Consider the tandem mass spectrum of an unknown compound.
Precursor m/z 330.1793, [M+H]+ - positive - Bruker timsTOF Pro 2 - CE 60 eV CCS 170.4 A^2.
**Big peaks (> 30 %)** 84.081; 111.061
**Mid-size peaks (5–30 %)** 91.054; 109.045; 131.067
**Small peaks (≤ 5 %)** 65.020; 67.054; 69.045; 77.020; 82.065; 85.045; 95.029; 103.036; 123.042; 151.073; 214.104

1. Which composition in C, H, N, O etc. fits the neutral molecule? C16H22F3N3O
2. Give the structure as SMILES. O=C(C1CCCCC1C(F)(F)F)N1CCCC(n2ccnc2)C1
